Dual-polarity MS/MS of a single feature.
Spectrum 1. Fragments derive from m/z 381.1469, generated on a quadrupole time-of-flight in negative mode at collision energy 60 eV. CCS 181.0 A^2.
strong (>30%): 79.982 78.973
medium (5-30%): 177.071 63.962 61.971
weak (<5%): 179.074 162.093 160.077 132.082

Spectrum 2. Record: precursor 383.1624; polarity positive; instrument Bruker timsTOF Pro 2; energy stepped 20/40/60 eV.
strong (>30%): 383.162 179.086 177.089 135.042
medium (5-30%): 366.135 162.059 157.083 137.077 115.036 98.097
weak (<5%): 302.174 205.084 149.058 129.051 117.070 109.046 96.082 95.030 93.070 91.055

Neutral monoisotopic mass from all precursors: 382.1542 from 381.1469 as [M-H]-; 382.1551 from 383.1624 as [M+H]+.
Formula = C16H25F3N2O3S
Fragments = from the [M+H]+ precursor, 366.135 C16H23F3NO3S+; 177.089 C9H12F3+; 162.059 C6H12NO2S+; 135.042 C6H6F3+; 98.097 C6H12N+
Smiles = NS(=O)(=O)CC1CCCN(C(=O)C2C3CCC(CC3)C2C(F)(F)F)C1
